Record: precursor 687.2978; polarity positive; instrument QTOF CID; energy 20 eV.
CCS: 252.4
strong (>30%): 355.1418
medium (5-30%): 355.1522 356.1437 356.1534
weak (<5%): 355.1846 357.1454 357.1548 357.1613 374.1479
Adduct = [2M+Na]+
Neutral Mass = 332.1536
Formula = C18H21FN2O3
